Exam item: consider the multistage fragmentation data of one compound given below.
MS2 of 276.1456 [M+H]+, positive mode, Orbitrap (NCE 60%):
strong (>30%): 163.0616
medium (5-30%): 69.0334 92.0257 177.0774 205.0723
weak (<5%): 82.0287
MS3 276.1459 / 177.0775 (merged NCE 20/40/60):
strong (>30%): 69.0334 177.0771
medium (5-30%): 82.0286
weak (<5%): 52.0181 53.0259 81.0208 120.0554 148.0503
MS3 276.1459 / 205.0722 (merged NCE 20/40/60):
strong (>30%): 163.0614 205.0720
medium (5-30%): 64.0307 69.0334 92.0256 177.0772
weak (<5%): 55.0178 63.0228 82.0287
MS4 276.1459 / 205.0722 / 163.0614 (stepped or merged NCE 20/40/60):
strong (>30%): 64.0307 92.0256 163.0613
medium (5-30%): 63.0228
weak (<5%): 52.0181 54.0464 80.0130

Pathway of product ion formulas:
C13H18N5O2+, minus C5H9NO gives C8H9N4O+
C13H18N5O2+, minus C4H9N gives C9H9N4O2+, minus C2H2O gives C7H7N4O+
Formula	C13H17N5O2
Smiles	COc1ccc2nnc(CCC(=O)N3CCCC3)n2n1
